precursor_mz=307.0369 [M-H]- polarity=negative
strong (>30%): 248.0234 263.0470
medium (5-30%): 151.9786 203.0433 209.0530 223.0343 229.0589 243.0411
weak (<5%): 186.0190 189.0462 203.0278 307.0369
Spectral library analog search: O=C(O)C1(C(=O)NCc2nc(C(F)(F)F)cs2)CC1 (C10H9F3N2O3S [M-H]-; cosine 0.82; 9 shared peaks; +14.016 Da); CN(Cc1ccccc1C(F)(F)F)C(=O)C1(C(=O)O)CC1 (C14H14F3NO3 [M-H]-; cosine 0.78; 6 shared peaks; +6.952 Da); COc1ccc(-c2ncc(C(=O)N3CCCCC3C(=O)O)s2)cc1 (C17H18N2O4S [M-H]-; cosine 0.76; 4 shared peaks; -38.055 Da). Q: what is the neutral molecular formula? C11H11F3N2O3S. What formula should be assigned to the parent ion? C11H10F3N2O3S-. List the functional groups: carboxylic acid; amide; thiazole; trifluoromethyl. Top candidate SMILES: N(C)(Cc1nc(C(F)(F)F)cs1)C(=O)C1(C(=O)O)CC1. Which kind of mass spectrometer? Bruker timsTOF Pro 2. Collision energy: 20 eV. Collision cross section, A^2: 175.8.
